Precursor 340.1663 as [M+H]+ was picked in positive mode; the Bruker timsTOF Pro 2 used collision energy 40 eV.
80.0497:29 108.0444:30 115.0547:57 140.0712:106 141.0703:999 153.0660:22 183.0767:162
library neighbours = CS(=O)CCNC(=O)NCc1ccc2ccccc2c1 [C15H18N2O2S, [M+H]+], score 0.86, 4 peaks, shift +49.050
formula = C19H21N3O3
fragments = 183.0767 C8H11N2O3+; 141.0703 C11H9+
rdbe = 11
groups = methoxy; secondary amine; benzene ring; pyrimidine
smiles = COCCn1cc(CNCc2cccc3ccccc23)c(=O)[nH]c1=O
name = 1-(2-methoxyethyl)-5-({[(naphthalen-1-yl)methyl]amino}methyl)-1,2,3,4-tetrahydropyrimidine-2,4-dione
